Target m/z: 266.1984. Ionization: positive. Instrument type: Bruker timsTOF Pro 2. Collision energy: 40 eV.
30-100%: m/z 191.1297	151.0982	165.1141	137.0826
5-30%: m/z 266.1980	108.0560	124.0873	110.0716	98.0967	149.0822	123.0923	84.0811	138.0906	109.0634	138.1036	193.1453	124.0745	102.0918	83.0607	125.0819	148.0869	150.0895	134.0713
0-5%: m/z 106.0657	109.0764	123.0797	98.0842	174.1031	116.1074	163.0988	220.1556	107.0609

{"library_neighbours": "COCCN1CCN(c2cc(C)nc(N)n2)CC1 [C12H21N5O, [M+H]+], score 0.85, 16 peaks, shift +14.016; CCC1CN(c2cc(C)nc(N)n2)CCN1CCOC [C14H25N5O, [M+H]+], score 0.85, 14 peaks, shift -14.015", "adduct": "[M+H]+", "formula": "C13H23N5O", "fragments": "191.1297 C10H15N4+, 165.1141 C8H13N4+, 151.0982 C7H11N4+", "smiles": "n1c(C)cc(N2CCN(CC(C)O)C(C)C2)nc1N", "name": "1-[4-(2-amino-6-methylpyrimidin-4-yl)-2-methylpiperazin-1-yl]propan-2-ol"}
